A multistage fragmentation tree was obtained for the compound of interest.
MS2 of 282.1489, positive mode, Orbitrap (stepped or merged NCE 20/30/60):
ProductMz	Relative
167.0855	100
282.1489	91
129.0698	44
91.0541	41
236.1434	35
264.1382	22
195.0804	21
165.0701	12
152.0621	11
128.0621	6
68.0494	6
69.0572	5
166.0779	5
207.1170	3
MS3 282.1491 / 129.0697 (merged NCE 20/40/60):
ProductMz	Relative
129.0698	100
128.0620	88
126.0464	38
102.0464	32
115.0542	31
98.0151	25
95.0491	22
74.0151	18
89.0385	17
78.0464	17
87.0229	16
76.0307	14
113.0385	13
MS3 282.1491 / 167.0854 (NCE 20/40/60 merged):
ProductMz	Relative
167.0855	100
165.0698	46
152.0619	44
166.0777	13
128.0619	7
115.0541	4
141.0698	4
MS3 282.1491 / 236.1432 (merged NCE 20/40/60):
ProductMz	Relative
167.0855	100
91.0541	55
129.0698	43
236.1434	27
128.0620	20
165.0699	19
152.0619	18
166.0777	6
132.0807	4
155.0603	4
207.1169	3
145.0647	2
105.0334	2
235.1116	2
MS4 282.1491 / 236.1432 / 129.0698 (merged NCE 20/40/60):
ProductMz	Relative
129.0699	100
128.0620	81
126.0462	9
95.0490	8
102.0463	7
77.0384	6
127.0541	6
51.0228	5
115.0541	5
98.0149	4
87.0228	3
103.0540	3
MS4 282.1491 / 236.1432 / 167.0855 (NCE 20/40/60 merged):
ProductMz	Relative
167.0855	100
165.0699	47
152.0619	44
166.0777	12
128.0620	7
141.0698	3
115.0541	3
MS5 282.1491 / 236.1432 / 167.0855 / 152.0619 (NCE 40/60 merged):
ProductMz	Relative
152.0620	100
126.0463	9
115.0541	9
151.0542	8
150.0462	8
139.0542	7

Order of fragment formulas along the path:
C18H20NO2+, minus C8H11NO2 gives C10H9+
C18H20NO2+, minus C5H9NO2 gives C13H11+
C18H20NO2+, minus CH2O2 gives C17H18N+, minus C7H9N gives C10H9+
C18H20NO2+, minus CH2O2 gives C17H18N+, minus C4H7N gives C13H11+, minus CH3 gives C12H8+
adduct	[M+H]+
formula	C18H19NO2
smiles	O=C(O)C(c1ccccc1)(c1ccccc1)C1CCNC1
name	(S)-2,2-diphenyl-2-(pyrrolidin-3-yl)acetic acid
